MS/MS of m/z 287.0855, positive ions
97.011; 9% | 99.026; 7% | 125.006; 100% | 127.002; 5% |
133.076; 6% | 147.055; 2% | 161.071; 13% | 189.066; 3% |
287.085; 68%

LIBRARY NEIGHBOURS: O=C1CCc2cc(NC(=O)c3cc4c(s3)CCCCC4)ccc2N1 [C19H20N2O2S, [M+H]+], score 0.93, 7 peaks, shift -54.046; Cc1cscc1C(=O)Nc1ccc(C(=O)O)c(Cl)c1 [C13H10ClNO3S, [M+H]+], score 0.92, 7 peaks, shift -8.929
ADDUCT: [M+H]+
FORMULA: C15H14N2O2S
RDBE: 10
NAME: 5-methyl-N-(2-oxo-1,2,3,4-tetrahydroquinolin-6-yl)thiophene-2-carboxamide
SMILES: Cc1ccc(C(=O)Nc2ccc3c(c2)CCC(=O)N3)s1
INSTRUMENT: Bruker timsTOF Pro 2
COLLISION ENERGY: stepped 20/40/60 eV
CCS: 169.7
